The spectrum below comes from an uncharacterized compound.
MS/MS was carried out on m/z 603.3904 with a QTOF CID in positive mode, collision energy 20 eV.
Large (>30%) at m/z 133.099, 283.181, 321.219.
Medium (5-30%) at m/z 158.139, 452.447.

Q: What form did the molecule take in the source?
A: [2M+H]+
Q: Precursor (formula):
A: C32H47N10O2+
Q: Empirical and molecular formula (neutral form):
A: C16H23N5O
Q: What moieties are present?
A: alcohol, tertiary amine, pyridine
Q: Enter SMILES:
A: OCC1CCCCN(Cc2cn(Cc3cccnc3)nn2)C1
